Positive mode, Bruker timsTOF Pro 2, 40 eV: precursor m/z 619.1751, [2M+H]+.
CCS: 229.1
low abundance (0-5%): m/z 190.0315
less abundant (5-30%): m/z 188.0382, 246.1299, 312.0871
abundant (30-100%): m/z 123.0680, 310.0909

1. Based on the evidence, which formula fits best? C15H16FNO3S
2. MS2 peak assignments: 310.0909 C15H17FNO3S+, 123.0680 C7H9NO+
3. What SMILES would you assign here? CC(c1ccccc1F)S(=O)(=O)Cc1ccn(C)c(=O)c1
